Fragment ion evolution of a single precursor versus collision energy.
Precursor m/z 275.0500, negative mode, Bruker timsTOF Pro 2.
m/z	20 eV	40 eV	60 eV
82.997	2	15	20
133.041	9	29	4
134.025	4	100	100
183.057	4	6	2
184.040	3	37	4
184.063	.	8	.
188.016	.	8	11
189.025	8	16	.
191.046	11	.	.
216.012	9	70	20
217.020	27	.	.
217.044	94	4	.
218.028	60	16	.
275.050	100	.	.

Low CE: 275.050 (C13H11N2O3S-) most intense. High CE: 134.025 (C7H4NO2-) most intense.
{"adduct": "[M-H]-", "formula": "C13H12N2O3S", "smiles": "NC(=O)COc1cccc(NC(=O)c2ccsc2)c1"}
